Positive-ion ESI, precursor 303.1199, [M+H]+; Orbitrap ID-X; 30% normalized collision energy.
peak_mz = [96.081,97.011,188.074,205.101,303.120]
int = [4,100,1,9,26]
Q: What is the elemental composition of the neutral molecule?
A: C13H22N2O2S2
Q: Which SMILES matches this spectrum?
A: CCS(=O)(=O)NCC1CCN(Cc2ccsc2)CC1
